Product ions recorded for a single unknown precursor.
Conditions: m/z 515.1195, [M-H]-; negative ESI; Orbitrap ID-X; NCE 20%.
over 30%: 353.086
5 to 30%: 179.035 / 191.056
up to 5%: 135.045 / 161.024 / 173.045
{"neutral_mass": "516.1268", "fragments": "191.056 C7H11O6-, 179.035 C9H7O4-", "diagnostic_ions": "191.056 = quinate; 179.035 = caffeate", "formula": "C25H24O12", "rdbe": "14", "np_class": "Shikimates and Phenylpropanoids > Phenylpropanoids (C6-C3) > Cinnamic acids and derivatives", "groups": "carboxylic acid; ester; phenol; alcohol; benzene ring", "smiles": "O=C(C=Cc1ccc(O)c(O)c1)OC1CC(O)(C(=O)O)CC(OC(=O)C=Cc2ccc(O)c(O)c2)C1O", "name": "Dicaffeoylquinic acid"}
